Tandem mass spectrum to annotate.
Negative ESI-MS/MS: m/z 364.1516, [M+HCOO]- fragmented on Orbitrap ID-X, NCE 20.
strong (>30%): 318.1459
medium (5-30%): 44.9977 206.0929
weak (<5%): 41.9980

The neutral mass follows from [M+HCOO]- as 364.1516 - 44.9982 = 319.1534 Da.
5 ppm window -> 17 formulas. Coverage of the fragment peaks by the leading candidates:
C16H21N3O4 +0.6 ppm, 100%
C9H21N9O2S -1.6 ppm, 100%
C17H17N7 -3.6 ppm, 100%
C16H21N3O4 or C17H17N7? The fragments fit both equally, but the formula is C16H21N3O4 (+0.6 ppm, RDBE 8).
Given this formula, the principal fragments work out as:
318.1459 C16H20N3O4-, loss of formic acid from the adduct (CH2O2)
206.0929 C10H12N3O2-, loss of C7H10O4
Possible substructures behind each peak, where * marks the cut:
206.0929 *C(=O)NC1CC(Cn2ccnc2)CC1O
Best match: COCc1ccc(C(=O)NC2CC(Cn3ccnc3)CC2O)o1 [C16H21N3O4]
